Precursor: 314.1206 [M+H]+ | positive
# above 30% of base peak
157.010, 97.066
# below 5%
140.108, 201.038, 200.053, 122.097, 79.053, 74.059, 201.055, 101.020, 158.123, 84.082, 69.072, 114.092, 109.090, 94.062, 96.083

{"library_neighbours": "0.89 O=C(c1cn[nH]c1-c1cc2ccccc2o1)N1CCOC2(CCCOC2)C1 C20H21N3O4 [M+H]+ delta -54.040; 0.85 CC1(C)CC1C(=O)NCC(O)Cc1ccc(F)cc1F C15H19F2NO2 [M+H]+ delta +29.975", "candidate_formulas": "C15H17F2NO4 (+2.4 ppm), C12H25Cl2N3S (-4.2 ppm), C12H21F2NO4S (-8.3 ppm), C13H17ClFN5O (+8.8 ppm); 41 CHNOPSFCl formulas within 10 ppm", "formula": "C15H17F2NO4", "precursor_ion": "C15H18F2NO4+", "fragments": "200.053 C9H8F2NO2+; 157.010 C7H3F2O2+; 140.108 C8H14NO+; 122.097 C8H12N+; 97.066 C6H9O+", "smiles": "CC1OCCC12CN(C(=O)c1ccc(O)c(F)c1F)CCO2", "instrument": "Bruker timsTOF Pro 2", "collision_energy": "40 eV", "ccs": "167.3"}
